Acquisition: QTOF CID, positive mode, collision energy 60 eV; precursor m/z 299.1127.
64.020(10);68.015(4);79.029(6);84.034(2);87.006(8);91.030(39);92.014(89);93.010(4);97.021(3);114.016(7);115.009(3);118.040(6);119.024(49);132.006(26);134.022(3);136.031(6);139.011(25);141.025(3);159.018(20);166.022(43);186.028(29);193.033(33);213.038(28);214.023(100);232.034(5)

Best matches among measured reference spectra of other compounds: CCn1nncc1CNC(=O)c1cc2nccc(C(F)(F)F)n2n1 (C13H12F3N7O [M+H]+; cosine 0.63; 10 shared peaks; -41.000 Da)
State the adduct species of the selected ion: [M+H-H2O]+
Which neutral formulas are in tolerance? C9H17N8O3P (-0.4 ppm), C13H15F3N4O2 (+4.0 ppm), C12H26Cl2N2OS (+5.4 ppm), C8H13F5N8 (-7.4 ppm), C10H22ClFN4O2S (+7.5 ppm); 51 CHNOPSFCl formulas within 10 ppm
Formula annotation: C13H15F3N4O2
Canonical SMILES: c1cncc2c(C(=O)NC(CO)C(C)C)nc(C(F)(F)F)n12
